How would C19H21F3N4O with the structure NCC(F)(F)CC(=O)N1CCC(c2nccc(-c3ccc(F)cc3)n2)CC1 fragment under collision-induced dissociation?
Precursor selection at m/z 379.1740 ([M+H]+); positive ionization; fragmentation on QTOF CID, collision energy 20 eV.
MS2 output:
241.115 21
258.141 847 "C15H17FN3+"
259.153 25
342.142 1000 "C19H18F2N3O+"
361.164 43 "C19H20F3N4+"
362.149 351 "C19H19F3N3O+"
379.174 354 "C19H22F3N4O+"
Ion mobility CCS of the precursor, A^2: 192.5
